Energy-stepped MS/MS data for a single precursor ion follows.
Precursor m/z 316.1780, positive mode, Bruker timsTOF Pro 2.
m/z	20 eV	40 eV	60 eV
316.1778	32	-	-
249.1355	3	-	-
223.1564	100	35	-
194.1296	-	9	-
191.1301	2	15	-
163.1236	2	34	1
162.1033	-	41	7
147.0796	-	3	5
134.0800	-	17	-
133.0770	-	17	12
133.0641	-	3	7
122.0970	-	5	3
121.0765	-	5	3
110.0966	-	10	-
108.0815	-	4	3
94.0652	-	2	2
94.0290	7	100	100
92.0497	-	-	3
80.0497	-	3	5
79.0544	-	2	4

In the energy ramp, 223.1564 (C11H19N4O+) starts as the base peak and 94.0290 (C5H4NO+) ends as it.
Q: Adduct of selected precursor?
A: [M+H]+
Q: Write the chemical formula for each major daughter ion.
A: 223.1564 C11H19N4O+; 191.1301 C10H15N4+; 163.1236 C10H15N2+; 162.1033 C9H12N3+; 133.0770 C8H9N2+; 110.0966 C7H12N+; 94.0290 C5H4NO+
Q: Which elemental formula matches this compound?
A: C16H21N5O2
Q: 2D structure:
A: COCc1n[nH]c(C2CN(C(=O)c3cc[nH]c3)CC2C2CC2)n1
